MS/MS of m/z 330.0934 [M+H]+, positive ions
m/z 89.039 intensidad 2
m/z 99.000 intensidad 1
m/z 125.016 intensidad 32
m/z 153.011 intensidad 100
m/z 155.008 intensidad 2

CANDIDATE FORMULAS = C13H19N3O3S2 (-2.0 ppm), C15H20ClNO3S (+2.7 ppm), C13H13F6NO2 (+3.3 ppm), C21H15NOS (-4.0 ppm), C16H12F5NO (+6.7 ppm); 67 CHNOPSFCl formulas within 10 ppm
FORMULA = C15H20ClNO3S
FRAGMENTS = 153.011 C8H6ClO+, 125.016 C7H6Cl+
SMILES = Cc1cc(C(=O)NC2CCCCC2S(C)(=O)=O)ccc1Cl
NAME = 4-chloro-N-[(1R,2R)-2-methanesulfonylcyclohexyl]-3-methylbenzamide
INSTRUMENT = Bruker timsTOF Pro 2
COLLISION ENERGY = 40 eV
CCS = 174.8
